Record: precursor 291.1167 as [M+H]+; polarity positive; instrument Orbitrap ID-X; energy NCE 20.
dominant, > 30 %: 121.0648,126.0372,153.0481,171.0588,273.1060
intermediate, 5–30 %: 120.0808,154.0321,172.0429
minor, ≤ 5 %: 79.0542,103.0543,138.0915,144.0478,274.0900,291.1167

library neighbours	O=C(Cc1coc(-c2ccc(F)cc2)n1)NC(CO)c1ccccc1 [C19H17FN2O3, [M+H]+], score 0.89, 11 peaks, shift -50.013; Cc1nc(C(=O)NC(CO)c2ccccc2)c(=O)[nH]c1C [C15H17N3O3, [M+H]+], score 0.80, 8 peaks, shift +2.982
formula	C15H18N2O2S
precursor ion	C15H19N2O2S+
neutral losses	H2O (water) to 273.1060
smiles	CCc1nc(CC(=O)NC(CO)c2ccccc2)cs1
